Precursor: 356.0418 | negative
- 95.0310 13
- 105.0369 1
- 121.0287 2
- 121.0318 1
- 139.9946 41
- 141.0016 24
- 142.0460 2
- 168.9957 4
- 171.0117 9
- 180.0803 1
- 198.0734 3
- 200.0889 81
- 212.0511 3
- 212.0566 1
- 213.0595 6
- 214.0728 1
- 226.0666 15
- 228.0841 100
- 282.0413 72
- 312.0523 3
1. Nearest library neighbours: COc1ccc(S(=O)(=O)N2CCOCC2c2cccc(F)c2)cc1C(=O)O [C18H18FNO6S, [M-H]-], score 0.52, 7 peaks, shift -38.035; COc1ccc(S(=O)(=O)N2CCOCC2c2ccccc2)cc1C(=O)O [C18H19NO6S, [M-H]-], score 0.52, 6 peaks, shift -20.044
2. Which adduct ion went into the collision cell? [M-H]-
3. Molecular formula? C15H13F2NO5S
4. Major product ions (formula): 312.0523 C14H12F2NO3S-; 171.0117 C7H7O3S-; 141.0016 C6H5O2S-
5. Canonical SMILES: Fc1cccc(F)c1N(C)S(=O)(=O)c1ccc(OC)c(C(=O)O)c1
6. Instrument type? Bruker timsTOF Pro 2
7. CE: 20 eV
8. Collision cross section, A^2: 172.3
